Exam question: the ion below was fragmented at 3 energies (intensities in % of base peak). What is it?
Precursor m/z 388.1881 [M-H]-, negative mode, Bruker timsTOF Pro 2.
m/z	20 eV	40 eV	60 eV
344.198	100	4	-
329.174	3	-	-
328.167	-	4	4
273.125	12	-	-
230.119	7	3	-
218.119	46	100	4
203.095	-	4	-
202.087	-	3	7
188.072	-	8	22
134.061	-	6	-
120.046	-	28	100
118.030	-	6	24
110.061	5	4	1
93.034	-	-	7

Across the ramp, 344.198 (C19H26N3O3-) is the base peak at the low end and 120.046 (C7H6NO-) at the high end.
Give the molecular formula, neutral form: C20H27N3O5
Annotation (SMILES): COc1ccc(C(NC(=O)C2CCCN(C(=O)N3CCCC3)C2)C(=O)O)cc1
